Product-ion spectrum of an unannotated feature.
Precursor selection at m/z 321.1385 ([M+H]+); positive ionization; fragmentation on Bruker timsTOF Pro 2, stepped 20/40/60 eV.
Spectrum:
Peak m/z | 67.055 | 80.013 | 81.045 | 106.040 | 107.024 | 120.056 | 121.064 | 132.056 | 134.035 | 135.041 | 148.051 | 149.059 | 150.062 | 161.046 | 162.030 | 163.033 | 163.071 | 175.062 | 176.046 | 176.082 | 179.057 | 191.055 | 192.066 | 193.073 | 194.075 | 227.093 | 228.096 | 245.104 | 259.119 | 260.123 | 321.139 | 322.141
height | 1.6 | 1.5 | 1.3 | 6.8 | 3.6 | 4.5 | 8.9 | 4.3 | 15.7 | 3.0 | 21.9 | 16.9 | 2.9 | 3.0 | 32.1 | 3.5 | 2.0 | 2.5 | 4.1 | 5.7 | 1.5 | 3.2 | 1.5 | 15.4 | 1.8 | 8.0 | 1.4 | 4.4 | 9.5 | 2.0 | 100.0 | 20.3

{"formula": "C15H20N4O2S", "smiles": "CCSC1CCCC1NC(=O)c1cc(=O)[nH]c2ncn(C)c12"}
